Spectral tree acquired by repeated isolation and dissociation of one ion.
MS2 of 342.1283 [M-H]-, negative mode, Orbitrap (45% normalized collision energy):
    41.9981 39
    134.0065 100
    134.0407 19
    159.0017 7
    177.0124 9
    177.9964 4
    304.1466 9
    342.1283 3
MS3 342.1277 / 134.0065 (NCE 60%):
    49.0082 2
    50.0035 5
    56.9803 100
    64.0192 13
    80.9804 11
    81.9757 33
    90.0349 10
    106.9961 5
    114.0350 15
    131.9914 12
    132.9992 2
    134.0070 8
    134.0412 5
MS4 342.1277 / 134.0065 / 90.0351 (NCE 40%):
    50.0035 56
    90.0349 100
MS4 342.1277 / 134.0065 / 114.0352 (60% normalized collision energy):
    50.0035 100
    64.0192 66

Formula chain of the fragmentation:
C18H20N3O2S-, minus C11H16N2O2 gives C7H4NS-, minus CS gives C6H4N-
{"formula": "C18H21N3O2S", "smiles": "O=C(NC1CC(=O)N(C2CCCCC2)C1)c1cnc2ccsc2c1"}
